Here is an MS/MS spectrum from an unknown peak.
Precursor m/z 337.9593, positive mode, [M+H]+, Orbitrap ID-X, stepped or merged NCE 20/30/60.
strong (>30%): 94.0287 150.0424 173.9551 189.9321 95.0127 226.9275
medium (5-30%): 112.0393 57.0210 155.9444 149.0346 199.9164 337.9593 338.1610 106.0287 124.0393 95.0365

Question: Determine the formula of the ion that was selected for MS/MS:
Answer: C12H9BrN3O2S+
Question: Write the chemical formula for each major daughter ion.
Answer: 199.9164 C6H3BrNS+; 189.9321 C5H5BrNS+; 155.9444 C5H3BrN+; 150.0424 C7H6N2O2+; 149.0346 C7H5N2O2+
Question: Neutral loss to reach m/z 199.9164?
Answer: C6H6N2O2
Question: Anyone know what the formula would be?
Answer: C12H8BrN3O2S
Question: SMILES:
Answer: Brc1ccc(SCc2noc(-c3ccco3)n2)nc1
